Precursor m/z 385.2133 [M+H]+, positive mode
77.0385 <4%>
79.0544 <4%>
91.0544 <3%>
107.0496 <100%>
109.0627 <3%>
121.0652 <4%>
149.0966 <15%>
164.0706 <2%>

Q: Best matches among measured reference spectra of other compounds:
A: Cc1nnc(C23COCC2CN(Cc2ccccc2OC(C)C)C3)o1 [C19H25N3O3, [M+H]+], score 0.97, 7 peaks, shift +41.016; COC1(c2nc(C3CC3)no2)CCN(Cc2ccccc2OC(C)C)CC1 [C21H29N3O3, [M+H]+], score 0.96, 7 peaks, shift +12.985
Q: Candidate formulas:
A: C25H27F3 (-1.2 ppm), C22H28N2O4 (+2.9 ppm), C13H27F3N8S (+7.5 ppm); 63 CHNOPSFCl formulas within 10 ppm
Q: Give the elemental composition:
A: C22H28N2O4
Q: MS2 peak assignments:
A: 149.0966 C10H13O+, 107.0496 C7H7O+, 77.0385 C6H5+
Q: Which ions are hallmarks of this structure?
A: 91.0544 = benzyl/tropylium; 77.0385 = phenyl
Q: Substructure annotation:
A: amide, tertiary amine, benzene ring
Q: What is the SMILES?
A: CCN(CC(=O)Nc1ccc2c(c1)OCCO2)Cc1ccccc1OC(C)C
Q: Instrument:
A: Bruker timsTOF Pro 2
Q: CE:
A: 40 eV
Q: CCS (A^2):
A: 193.5
